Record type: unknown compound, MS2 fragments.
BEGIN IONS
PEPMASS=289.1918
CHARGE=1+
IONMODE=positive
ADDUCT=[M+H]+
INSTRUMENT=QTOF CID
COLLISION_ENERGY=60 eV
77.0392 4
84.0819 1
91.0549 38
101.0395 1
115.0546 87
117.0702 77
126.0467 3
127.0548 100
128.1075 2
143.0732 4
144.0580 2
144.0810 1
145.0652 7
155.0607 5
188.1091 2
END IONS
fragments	145.0652 C10H9O+; 127.0548 C10H7+; 117.0702 C9H9+; 115.0546 C9H7+; 91.0549 C7H7+
formula	C17H24N2O2
name	(1S,2S)-N-[2-(4-hydroxypiperidin-1-yl)ethyl]-2-phenylcyclopropane-1-carboxamide
smiles	OC1CCN(CCNC(=O)C2CC2c2ccccc2)CC1
